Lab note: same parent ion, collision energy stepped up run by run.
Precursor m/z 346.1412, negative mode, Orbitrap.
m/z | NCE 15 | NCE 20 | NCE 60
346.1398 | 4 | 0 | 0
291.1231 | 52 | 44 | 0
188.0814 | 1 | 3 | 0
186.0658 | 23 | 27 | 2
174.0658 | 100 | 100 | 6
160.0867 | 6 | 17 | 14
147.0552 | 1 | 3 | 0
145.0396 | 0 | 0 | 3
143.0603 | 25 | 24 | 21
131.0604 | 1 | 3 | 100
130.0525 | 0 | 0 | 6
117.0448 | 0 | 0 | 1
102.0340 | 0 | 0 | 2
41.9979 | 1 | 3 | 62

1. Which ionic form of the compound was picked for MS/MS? [M-H]-
2. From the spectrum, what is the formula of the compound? C18H17N7O
3. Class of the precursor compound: Phenylacetamides
4. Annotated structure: O=C(NCCc1nc2ccccc2[nH]1)C(c1ccccc1)n1cnnn1
